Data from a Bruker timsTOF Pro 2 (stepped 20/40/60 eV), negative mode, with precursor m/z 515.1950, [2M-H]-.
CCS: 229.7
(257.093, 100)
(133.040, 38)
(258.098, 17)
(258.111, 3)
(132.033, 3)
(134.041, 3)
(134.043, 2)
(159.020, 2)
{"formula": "C14H14N2O3", "smiles": "N#Cc1ccc(O)c(NC(=O)C2CC3CCC2O3)c1"}
